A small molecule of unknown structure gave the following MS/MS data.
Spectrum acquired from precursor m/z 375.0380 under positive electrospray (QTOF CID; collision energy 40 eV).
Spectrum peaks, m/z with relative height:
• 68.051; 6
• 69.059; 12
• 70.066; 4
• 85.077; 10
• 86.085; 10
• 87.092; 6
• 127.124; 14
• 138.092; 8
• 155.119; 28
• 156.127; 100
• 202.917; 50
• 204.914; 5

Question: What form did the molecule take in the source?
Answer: [M+H]+
Question: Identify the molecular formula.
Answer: C14H19BrN2O3S
Question: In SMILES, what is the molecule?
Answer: CC(C)(C(=O)N1CCC(N)C1)S(=O)(=O)c1ccc(Br)cc1
